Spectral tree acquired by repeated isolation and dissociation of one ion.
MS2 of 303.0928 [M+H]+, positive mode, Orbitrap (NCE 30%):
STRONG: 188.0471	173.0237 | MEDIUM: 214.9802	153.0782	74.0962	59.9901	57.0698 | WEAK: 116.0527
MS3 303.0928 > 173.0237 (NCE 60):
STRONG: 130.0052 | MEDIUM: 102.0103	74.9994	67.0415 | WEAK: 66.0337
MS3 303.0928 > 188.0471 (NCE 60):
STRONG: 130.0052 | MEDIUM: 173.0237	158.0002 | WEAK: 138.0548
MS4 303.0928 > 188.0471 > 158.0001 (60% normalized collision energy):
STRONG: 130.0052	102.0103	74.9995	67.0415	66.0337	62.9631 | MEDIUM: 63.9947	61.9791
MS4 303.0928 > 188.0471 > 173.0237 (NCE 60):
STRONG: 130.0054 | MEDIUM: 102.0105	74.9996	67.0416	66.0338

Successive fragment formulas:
C13H20ClN2O2S+ -(C6H12NS)-> C7H8ClNO2+
C13H20ClN2O2S+ -(C5H9NS)-> C8H11ClNO2+ -(C2H6)-> C6H5ClNO2+
C13H20ClN2O2S+ -(C5H9NS)-> C8H11ClNO2+ -(CH3)-> C7H8ClNO2+
Formula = C13H19ClN2O2S
Smiles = COc1cc(NC(=S)NCC(C)C)c(OC)cc1Cl
